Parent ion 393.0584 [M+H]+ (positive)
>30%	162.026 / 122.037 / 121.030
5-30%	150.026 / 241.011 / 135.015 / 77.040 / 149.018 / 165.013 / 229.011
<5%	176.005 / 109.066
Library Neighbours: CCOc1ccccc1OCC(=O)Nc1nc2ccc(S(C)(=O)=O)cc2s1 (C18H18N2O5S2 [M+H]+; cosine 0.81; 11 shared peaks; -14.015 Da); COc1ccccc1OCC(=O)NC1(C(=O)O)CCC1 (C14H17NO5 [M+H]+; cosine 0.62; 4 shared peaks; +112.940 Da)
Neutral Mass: 392.0501
Candidate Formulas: C17H16N2O5S2 (+2.7 ppm), C11H17N6O4PS2 (+5.3 ppm), C14H15ClF6N2S (-9.5 ppm); 229 CHNOPSFCl formulas within 10 ppm
Formula: C17H16N2O5S2
Rdbe: 11
Smiles: COc1ccccc1OCC(=O)Nc1nc2ccc(S(C)(=O)=O)cc2s1
Name: N-(6-methanesulfonyl-1,3-benzothiazol-2-yl)-2-(2-methoxyphenoxy)acetamide
Instrument: Bruker timsTOF Pro 2
Collision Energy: 60 eV
Ccs: 192.7
